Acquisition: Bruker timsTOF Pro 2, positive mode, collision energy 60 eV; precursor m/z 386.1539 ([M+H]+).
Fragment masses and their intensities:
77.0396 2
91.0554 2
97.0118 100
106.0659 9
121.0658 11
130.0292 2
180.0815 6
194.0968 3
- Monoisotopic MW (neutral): 385.1460
- Molecular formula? C20H23N3O3S
- How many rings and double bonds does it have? 11
- Structural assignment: CCCn1nc(C(=O)N(CCOC)Cc2cccs2)c2ccccc2c1=O
- Give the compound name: N-(2-methoxyethyl)-4-oxo-3-propyl-N-[(thiophen-2-yl)methyl]-3,4-dihydrophthalazine-1-carboxamide
